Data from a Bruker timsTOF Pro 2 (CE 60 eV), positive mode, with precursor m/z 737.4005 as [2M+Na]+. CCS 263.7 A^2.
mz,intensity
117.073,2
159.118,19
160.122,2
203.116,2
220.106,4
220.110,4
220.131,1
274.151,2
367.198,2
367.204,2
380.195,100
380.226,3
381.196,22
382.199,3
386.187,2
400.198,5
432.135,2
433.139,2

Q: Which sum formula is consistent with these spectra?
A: C20H27N3O3
Q: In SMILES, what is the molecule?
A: CCC(C)C(=O)N1CCC(OC)(c2nc(Cc3ccccc3)no2)CC1
